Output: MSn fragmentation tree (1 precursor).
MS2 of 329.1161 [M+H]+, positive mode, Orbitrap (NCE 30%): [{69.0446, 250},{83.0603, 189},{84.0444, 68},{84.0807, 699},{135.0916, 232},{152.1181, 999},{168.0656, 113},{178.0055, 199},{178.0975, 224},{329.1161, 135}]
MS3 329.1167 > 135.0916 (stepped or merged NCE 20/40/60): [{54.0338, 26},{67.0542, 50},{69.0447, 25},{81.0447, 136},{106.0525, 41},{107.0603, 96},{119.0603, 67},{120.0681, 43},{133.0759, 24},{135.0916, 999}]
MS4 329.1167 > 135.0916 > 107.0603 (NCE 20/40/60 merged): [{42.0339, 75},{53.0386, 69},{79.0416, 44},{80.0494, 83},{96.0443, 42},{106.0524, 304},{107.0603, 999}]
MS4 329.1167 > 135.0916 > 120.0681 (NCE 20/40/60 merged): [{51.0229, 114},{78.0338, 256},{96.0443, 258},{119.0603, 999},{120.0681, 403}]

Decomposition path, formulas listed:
C17H18ClN4O+ -(C9H7ClN2O)-> C8H11N2+ -(C2H4)-> C6H7N2+
C17H18ClN4O+ -(C9H7ClN2O)-> C8H11N2+ -(CH3)-> C7H8N2+
Q: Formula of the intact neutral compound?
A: C17H17ClN4O
Q: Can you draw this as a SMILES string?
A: O=C(c1cc2cc(Cl)ccc2[nH]1)N1CCCCC1c1ncc[nH]1
